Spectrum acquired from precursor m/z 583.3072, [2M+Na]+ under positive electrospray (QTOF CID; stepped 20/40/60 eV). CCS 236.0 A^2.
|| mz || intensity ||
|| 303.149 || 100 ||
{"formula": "C15H21FN2O2"}
